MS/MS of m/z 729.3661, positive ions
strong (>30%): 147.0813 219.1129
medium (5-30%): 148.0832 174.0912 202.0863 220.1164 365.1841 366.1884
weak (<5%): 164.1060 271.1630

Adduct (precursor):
[2M+H]+
Which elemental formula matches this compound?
C22H24N2O3
Major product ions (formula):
365.1841 C22H25N2O3+, 219.1129 C12H15N2O2+, 202.0863 C12H12NO2+, 174.0912 C11H12NO+, 147.0813 C10H11O+
Annotation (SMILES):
O=C(Cc1ccc(NC(=O)C2CC2)cc1)NC1CCCOc2ccccc21
MS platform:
Bruker timsTOF Pro 2
CE:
40 eV
CCS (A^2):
273.3
